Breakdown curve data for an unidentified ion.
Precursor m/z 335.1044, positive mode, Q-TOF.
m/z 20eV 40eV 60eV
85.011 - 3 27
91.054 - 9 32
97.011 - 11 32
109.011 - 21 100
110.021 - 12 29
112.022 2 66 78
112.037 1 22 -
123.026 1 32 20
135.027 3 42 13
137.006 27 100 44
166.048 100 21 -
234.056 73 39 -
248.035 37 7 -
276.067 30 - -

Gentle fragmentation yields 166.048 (C6H7F3NO+) as the main ion, while stronger fragmentation makes 109.011 (C6H5S+) the main ion.
ADDUCT: [M+H]+
FORMULA: C14H17F3N2O2S
SMILES: CC(=O)NC(CC(=O)N(CC(F)(F)F)C1CC1)c1cccs1
NAME: N-cyclopropyl-3-acetamido-3-(thiophen-2-yl)-N-(2,2,2-trifluoroethyl)propanamide
